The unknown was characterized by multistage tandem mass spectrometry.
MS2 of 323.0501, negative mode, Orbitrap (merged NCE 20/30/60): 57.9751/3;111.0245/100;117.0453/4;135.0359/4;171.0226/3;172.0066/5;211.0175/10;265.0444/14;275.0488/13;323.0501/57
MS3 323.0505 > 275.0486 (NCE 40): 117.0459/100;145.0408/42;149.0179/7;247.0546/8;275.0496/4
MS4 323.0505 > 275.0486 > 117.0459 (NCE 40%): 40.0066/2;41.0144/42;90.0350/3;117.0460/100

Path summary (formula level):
C14H12FN2O4S- -(CHFO)-> C13H11N2O3S-
adduct	[M-H]-
formula	C14H13FN2O4S
smiles	COC(=O)c1sc(NC(=O)COc2ccccc2F)nc1C
